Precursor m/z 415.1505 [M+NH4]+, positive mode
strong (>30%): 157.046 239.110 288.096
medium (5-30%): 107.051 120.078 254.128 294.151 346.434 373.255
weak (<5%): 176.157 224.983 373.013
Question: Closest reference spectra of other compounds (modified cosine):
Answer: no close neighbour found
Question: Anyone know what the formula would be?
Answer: C19H21F2NO4S
Question: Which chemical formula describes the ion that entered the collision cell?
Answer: C19H25F2N2O4S+
Question: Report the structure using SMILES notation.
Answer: CN(Cc1ccc(OC(F)F)cc1)S(=O)(=O)CCc1ccc2c(c1)CCO2
Question: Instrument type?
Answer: Bruker timsTOF Pro 2
Question: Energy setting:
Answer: stepped 20/40/60 eV
Question: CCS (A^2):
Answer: 271.1
